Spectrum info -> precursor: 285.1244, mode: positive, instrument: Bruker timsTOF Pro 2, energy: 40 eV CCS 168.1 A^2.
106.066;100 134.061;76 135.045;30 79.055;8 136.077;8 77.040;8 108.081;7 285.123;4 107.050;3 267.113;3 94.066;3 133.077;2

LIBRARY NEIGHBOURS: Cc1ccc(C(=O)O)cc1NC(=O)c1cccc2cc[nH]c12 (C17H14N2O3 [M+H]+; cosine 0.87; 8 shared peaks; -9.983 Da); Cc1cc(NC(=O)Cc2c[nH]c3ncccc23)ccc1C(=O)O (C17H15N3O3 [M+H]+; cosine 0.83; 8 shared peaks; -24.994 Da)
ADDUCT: [M+H]+
CANDIDATE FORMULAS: C11H19F3N2OS (+0.4 ppm), C16H16N2O3 (+3.6 ppm), C8H21ClN6OS (-5.2 ppm), C11H22F2N2S2 (-7.5 ppm), C13H17F5O (-10.0 ppm); 32 CHNOPSFCl formulas within 10 ppm
FORMULA: C16H16N2O3
PRECURSOR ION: C16H17N2O3+
FRAGMENTS: 135.045 C8H7O2+, 134.061 C8H8NO+, 106.066 C7H8N+
SMILES: Cc1ccc(C(=O)NCc2cccc(C(=O)O)c2)c(C)n1
